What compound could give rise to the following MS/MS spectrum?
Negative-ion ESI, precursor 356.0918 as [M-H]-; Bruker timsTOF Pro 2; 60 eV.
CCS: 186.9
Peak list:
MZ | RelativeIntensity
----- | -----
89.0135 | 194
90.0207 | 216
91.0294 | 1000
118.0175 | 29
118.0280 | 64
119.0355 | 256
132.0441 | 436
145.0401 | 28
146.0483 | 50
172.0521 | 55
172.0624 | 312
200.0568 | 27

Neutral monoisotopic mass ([M-H]-): 356.0918 + 1.0073 = 357.0991 Da
Taking C17H16ClN5O2 from the 96 candidates at 10 ppm (-0.5 ppm error, RDBE 12).
Breaking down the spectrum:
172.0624 C8H6N5-, loss of C9H9ClO2
119.0355 C5H3N4-, loss of C12H12ClNO2
Pretty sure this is C(=O)(NC1(Cc2ccc(Cl)cc2)CCOC1)c1ccc2[nH]nnc2n1 - formula checks out as C17H16ClN5O2.
